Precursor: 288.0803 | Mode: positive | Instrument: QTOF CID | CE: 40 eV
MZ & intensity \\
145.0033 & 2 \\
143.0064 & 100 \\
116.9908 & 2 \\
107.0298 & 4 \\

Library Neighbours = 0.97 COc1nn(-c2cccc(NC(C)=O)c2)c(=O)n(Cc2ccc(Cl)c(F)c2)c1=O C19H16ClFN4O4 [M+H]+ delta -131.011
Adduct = [M+H]+
Formula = C13H15ClFNO3
Groups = ester, methoxy, tertiary amine, benzene ring, morpholine, aryl fluoride, aryl chloride
Smiles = O(C)C(=O)C1CN(Cc2cccc(Cl)c2F)CCO1
Name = methyl 4-[(3-chloro-2-fluorophenyl)methyl]morpholine-2-carboxylate
